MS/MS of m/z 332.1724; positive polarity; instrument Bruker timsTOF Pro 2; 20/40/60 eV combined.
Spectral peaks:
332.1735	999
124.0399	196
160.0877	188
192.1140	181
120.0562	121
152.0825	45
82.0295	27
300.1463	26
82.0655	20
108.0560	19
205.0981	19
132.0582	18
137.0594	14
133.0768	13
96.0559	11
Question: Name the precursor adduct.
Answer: [M+H]+
Question: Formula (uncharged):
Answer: C16H21N5O3
Question: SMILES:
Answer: COC1CC(CNC(=O)c2nc(C)oc2C)N(c2ccncn2)C1
Question: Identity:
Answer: N-{[(2R,4R)-4-methoxy-1-(pyrimidin-4-yl)pyrrolidin-2-yl]methyl}-2,5-dimethyl-1,3-oxazole-4-carboxamide
